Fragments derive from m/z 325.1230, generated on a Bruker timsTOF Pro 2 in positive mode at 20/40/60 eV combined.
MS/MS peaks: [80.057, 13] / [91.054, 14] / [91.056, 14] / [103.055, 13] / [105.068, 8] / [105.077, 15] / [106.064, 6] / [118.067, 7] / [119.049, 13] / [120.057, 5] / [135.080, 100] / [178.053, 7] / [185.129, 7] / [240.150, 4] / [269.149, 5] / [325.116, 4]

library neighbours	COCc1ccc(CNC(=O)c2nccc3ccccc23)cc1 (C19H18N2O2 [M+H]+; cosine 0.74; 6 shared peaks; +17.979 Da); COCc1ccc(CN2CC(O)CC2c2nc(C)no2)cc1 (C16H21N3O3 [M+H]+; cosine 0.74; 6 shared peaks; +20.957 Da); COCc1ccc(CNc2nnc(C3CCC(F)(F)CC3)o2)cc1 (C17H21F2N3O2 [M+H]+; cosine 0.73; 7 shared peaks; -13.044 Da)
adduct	[M+H-NH3]+
neutral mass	341.1409
formula	C15H23N3O4S
fragments	135.080 C9H11O+; 119.049 C8H7O+; 91.054 C7H7+
smiles	COCc1ccc(CNC(=O)C2CCN(S(N)(=O)=O)CC2)cc1
